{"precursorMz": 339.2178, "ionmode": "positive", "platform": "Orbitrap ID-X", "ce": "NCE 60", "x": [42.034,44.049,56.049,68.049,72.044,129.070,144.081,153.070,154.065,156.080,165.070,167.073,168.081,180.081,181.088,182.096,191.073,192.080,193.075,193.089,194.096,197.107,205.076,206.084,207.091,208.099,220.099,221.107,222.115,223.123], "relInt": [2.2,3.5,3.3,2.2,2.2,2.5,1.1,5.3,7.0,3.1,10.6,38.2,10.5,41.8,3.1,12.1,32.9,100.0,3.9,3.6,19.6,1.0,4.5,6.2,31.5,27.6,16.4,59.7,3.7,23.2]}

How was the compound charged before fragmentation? [M+H]+. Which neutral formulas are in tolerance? C20H26N4O (-0.4 ppm), C15H26F4N4 (+3.4 ppm), C17H27FN4O2 (-3.8 ppm); 12 CHNOPSFCl formulas within 5 ppm. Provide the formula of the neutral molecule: C20H26N4O. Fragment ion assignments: 221.107 C15H13N2+, 192.080 C14H10N+, 180.081 C13H10N+. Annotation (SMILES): O=C(NC1C=C2c3cccc4[nH]cc(c34)CC2N(C)C1)N(CC)CC. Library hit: Lisuride.
